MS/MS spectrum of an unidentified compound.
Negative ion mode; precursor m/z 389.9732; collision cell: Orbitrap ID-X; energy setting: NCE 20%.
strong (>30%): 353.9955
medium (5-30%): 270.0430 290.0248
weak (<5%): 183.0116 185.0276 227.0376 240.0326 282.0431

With [M+Cl]- as the ion type, we get M = 389.9732 - 34.9694 = 355.0038.
Of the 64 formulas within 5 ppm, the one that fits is C12H15Cl2NO5S (-2.8 ppm, RDBE 5).
How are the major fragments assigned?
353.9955 C12H14Cl2NO5S-, loss of hydrogen chloride (ClH)
290.0248 C11H13ClNO4S-, loss of CH2Cl2O
270.0430 C11H12NO5S-, loss of CH3Cl3
227.0376 C10H11O4S-, loss of C2H4Cl3NO
Q: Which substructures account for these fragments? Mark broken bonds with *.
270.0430 *C(=O)NC(CO)C(O)c1ccc(S(C)(=O)=O)cc1
227.0376 *C(CO)C(O)c1ccc(S(C)(=O)=O)cc1
Answer: thiamphenicol; C12H15Cl2NO5S; CS(=O)(=O)c1ccc(C(O)C(CO)NC(=O)C(Cl)Cl)cc1
